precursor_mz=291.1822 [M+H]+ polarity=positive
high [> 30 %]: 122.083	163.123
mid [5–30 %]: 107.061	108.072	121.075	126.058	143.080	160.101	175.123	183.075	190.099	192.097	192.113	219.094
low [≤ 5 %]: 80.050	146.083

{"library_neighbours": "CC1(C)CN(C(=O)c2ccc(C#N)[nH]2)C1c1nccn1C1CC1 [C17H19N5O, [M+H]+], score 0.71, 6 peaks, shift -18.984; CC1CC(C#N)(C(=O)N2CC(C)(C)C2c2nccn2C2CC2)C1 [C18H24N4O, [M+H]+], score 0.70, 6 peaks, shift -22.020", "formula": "C15H22N4O2", "smiles": "CC1(C)CN(C(=O)C2(O)CNC2)C1c1nccn1C1CC1", "instrument": "Bruker timsTOF Pro 2", "collision_energy": "40 eV", "ccs": "145.0"}
